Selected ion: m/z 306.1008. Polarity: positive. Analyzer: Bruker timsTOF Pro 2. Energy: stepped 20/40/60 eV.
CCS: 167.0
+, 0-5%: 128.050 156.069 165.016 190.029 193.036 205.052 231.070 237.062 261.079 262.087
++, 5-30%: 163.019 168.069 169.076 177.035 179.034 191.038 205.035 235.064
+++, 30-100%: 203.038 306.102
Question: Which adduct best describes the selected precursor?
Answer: [M+H]+
Question: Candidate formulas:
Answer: C15H16ClN3O2 (+1.4 ppm), C13H20FNO2S2 (+5.2 ppm), C8H10F3N9O (-8.3 ppm); 50 CHNOPSFCl formulas within 10 ppm
Question: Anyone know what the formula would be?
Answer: C15H16ClN3O2
Question: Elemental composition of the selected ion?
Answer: C15H17ClN3O2+
Question: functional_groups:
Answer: amide, methoxy, benzene ring, pyridine, pyrrolidine, aryl chloride
Question: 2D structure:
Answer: COC1CC(C(N)=O)N(c2ccnc3ccc(Cl)cc23)C1
